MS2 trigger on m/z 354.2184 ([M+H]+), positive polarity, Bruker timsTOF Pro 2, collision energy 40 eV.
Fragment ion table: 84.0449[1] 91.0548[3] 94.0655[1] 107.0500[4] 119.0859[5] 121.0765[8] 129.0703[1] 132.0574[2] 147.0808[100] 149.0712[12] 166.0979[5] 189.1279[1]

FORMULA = C21H27N3O2
SMILES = CC(C)Oc1ccc2c(c1)C(NC(=O)C1CC1c1cnn(C)c1)CCC2
